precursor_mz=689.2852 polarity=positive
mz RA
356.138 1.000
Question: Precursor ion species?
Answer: [2M+Na]+
Question: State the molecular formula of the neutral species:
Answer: C20H19N3O2
Question: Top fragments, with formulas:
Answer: 356.138 C20H19N3NaO2+
Question: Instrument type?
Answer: Bruker timsTOF Pro 2
Question: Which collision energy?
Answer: 20 eV
Question: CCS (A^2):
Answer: 257.1
